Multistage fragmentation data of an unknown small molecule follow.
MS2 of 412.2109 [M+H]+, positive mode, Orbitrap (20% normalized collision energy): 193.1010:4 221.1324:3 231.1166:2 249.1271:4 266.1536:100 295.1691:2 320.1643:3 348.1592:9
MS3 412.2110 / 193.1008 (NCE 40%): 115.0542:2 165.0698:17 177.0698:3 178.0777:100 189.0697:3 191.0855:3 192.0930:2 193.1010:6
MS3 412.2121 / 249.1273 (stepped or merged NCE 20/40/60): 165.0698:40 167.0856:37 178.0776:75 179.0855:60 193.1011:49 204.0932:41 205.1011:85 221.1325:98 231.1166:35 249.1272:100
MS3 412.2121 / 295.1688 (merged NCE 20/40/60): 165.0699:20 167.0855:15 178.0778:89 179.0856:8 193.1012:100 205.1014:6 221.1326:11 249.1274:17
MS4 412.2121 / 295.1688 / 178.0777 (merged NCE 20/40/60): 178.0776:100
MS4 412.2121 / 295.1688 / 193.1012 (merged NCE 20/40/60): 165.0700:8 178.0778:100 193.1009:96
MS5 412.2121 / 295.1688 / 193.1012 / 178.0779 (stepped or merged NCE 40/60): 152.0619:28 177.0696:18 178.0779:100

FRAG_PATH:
C24H30NO5+, minus C9H17NO5 gives C15H13+
C24H30NO5+, minus C6H13NO4 gives C18H17O+
C24H30NO5+, minus C4H7NO3 gives C20H23O2+, minus C6H13O2 gives C14H10+
C24H30NO5+, minus C4H7NO3 gives C20H23O2+, minus C5H10O2 gives C15H13+, minus CH3 gives C14H10+
1. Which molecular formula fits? C24H29NO5
2. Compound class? Biphenyls and derivatives
3. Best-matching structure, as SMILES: CCOC(=O)C(C)CC(Cc1ccc(-c2ccccc2)cc1)NC(=O)CCC(=O)O
4. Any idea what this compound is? Sacubitril
